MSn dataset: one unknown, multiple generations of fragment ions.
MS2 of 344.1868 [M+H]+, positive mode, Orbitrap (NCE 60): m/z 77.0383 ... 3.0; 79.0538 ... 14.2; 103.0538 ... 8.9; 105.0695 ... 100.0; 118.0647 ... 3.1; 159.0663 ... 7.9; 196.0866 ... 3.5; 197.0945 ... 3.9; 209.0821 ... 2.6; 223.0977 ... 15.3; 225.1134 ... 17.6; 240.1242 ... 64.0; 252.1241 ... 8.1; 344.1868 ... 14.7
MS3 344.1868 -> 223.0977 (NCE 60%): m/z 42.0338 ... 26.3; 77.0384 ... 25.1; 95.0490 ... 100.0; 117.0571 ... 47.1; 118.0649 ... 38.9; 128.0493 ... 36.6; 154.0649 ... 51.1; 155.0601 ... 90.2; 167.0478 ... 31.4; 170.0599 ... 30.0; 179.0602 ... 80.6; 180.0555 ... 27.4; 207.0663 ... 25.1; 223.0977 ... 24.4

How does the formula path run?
C21H22N5+ -(C8H11N)-> C13H11N4+
Formula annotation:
C21H21N5
In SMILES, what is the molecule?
Cc1nnc(NCCc2ccccc2)c2nn(-c3ccccc3)c(C)c12
